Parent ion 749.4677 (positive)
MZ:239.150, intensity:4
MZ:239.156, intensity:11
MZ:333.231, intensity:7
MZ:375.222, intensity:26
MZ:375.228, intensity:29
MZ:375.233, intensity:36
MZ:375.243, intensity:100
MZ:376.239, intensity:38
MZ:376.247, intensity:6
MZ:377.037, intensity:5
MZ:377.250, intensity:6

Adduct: [2M+H]+
Formula: C20H30N4O3
Smiles: CCc1nc(CN(C(C)=O)C2CCN(C(=O)CC3CC4CCC3C4)C2)no1
Instrument: Bruker timsTOF Pro 2
Collision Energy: 40 eV
